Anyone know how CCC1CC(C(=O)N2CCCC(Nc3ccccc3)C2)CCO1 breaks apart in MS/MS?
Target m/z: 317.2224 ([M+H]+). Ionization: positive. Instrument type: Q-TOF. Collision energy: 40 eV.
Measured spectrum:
(84.082, 1.000) = C5H10N+|(95.086, 0.083) = C7H11+|
(141.092, 0.112) = C8H13O2+|(224.165, 0.021) = C13H22NO2+
Collision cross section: 178.8
